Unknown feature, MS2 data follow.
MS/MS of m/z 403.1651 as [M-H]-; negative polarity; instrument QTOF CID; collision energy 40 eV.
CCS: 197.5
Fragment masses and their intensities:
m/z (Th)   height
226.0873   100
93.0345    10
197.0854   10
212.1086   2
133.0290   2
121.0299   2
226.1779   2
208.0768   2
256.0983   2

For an [M-H]- ion, the uncharged species has mass 403.1651 + 1.0073 = 404.1724 Da.
Taking C24H24N2O4 from the 132 candidates at 10 ppm (-3.0 ppm error, RDBE 14).
So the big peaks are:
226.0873 C14H12NO2-, loss of C10H11NO2
197.0854 C13H11NO-, loss of C11H12NO3
93.0345 C6H5O-, loss of C18H18N2O3
Suggested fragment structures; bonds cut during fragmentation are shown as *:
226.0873 *Oc1ccccc1C(=O)NCc1ccccc1
93.0345 *Oc1ccccc1*
Structure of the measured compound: N-benzyl-2-{[(2-methoxy-5-methylphenyl)carbamoyl]methoxy}benzamide, C24H24N2O4, COc1ccc(C)cc1NC(=O)COc1ccccc1C(=O)NCc1ccccc1.
